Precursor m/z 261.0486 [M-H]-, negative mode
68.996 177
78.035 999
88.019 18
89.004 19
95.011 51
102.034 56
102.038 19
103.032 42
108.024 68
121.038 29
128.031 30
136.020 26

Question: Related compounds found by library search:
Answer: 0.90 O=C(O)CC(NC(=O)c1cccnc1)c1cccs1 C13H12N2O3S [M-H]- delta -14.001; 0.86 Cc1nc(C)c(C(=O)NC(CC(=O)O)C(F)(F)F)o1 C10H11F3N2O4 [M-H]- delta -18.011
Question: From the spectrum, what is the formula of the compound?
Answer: C10H9F3N2O3
Question: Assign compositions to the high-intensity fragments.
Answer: 95.011 C3H2F3-, 78.035 C5H4N-, 68.996 CF3-
Question: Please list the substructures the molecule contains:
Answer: carboxylic acid; amide; pyridine; trifluoromethyl
Question: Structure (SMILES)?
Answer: FC(F)(F)C(CC(=O)O)NC(=O)c1ccncc1
Question: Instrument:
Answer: Bruker timsTOF Pro 2
Question: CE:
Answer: 60 eV
Question: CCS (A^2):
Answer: 207.6
